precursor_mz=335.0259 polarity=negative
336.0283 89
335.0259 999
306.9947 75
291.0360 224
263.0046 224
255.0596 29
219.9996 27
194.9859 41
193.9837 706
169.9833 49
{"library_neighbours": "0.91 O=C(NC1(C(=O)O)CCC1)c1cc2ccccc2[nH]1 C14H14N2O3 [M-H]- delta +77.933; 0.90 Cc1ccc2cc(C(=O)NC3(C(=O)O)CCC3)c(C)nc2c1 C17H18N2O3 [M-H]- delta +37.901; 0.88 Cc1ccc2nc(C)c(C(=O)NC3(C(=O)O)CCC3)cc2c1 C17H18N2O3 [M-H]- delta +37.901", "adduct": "[M-H]-", "formula": "C15H13ClN2O3S", "groups": "carboxylic acid, amide, benzene ring, thiazole, aryl chloride", "smiles": "O=C(NC1(C(=O)O)CCC1)c1csc(-c2ccc(Cl)cc2)n1", "instrument": "Bruker timsTOF Pro 2", "collision_energy": "20 eV", "ccs": "249.6"}
